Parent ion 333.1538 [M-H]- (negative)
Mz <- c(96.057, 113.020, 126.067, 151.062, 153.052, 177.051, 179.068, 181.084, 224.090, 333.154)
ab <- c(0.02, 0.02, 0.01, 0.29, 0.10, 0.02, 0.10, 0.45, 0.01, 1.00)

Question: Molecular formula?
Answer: C17H20F2N4O
Question: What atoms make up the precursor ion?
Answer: C17H19F2N4O-
Question: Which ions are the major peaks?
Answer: 181.084 C11H11F2-, 179.068 C11H9F2-, 153.052 C9H7F2-, 151.062 C6H7N4O-
Question: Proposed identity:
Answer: 1-(3,5-difluorophenyl)-N-[(5-ethyl-1H-1,2,4-triazol-3-yl)methyl]cyclopentane-1-carboxamide
Question: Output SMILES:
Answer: CCc1nc(CNC(=O)C2(c3cc(F)cc(F)c3)CCCC2)n[nH]1
Question: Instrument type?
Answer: Bruker timsTOF Pro 2
Question: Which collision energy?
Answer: stepped 20/40/60 eV
Question: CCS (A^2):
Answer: 183.4
